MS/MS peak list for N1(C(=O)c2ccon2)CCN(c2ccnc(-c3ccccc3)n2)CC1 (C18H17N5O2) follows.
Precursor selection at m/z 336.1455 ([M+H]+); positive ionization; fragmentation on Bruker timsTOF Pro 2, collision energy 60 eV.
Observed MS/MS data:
strong (>30%): 156.0687 [C10H8N2+] 155.0610 [C10H7N2+] 198.1030 [C12H12N3+] 184.0877 [C11H10N3+]
medium (5-30%): 104.0501 129.0577 185.0948 212.1191 [C13H14N3+] 171.0919 95.0612 [C5H7N2+] 128.0502 82.0531 [C4H6N2+]
Collision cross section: 183.8
